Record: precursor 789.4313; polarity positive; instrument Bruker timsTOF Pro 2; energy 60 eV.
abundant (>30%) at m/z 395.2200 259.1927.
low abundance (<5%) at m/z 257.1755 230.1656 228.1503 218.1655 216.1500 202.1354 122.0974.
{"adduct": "[2M+H]+", "neutral_mass": "394.2117", "formula": "C21H26N6O2", "fragments": "395.2200 C21H27N6O2+; 259.1927 C15H23N4+; 228.1503 C14H18N3+; 122.0974 C8H12N+", "smiles": "c1coc(-c2noc(CN3CCC4(CC3)CC4c3nnc4n3CCCCC4)n2)c1"}
